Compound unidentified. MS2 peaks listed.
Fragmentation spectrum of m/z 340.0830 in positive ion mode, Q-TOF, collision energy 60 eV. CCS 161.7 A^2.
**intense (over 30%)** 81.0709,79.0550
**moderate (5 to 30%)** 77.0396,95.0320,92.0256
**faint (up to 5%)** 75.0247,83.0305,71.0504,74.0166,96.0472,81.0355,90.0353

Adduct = [M+H]+
Neutral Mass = 339.0752
Precursor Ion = C13H17F3NO4S+
Fragments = 92.0256 C6H4O+; 81.0709 C6H9+; 71.0504 C4H7O+
Formula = C13H16F3NO4S
Rdbe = 5
Groups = sulfonamide, benzene ring, trifluoromethyl
Smiles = O=S(=O)(NC1CCCOCC1)c1ccccc1OC(F)(F)F
